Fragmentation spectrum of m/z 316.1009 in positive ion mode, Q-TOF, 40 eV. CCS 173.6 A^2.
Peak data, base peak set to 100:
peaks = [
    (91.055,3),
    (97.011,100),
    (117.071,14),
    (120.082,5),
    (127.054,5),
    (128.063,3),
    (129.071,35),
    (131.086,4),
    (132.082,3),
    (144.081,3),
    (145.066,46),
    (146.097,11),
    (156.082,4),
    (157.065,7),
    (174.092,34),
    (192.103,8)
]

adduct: [M+H]+
candidate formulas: C17H17NO3S (+2.3 ppm), C9H14ClN9O2 (-7.2 ppm), C12H21ClF2NO2P (-9.6 ppm); 50 CHNOPSFCl formulas within 10 ppm
formula: C17H17NO3S
fragments: 192.103 C11H14NO2+; 174.092 C11H12NO+; 157.065 C11H9O+; 146.097 C10H12N+; 145.066 C10H9O+; 129.071 C10H9+; 117.071 C9H9+; 97.011 C5H5S+
groups: carboxylic acid; amide; benzene ring; pyrrolidine; thiophene
smiles: O=C(O)C1CN(C(=O)Cc2ccsc2)CC1c1ccccc1
